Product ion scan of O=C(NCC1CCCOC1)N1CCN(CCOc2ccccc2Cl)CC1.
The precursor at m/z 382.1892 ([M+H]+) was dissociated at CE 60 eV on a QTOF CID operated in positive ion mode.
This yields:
85.0768	100	C4H9N2+
84.0817	37	C5H10N+
91.0551	30	C7H7+
241.1116	26	C12H18ClN2O+
86.0844	23	C4H10N2+
155.0270	23	C8H8ClO+
113.1082	20	C6H13N2+
198.0686	19	C10H13ClNO+
120.0578	14
119.0499	10	C8H7O+
84.0689	9	C4H8N2+
97.0658	8	C6H9O+
